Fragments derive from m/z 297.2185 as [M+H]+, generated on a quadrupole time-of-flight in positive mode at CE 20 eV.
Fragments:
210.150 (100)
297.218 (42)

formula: C16H28N2O3
precursor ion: C16H29N2O3+
fragments: 210.150 C12H20NO2+
rdbe: 4
smiles: O1CCN(CCN(CCO)C(=O)C2C3CCCCC32)CC1
